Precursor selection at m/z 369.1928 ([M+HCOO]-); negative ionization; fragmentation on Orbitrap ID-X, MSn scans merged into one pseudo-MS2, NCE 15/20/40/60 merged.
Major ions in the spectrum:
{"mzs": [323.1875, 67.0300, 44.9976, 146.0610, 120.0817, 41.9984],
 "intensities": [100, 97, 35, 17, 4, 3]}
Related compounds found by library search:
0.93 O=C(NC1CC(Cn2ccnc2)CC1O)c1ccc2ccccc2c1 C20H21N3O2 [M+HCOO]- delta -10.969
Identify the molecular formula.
C19H24N4O
Formula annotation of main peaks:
323.1875 C19H23N4O-; 146.0610 C9H8NO-; 120.0817 C8H10N-; 67.0300 C3H3N2-
Substructure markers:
41.9984 = cyanate
In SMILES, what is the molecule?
c1(NC(=O)N2C3CCC2CC(n2cccn2)C3)ccc(C)c(C)c1
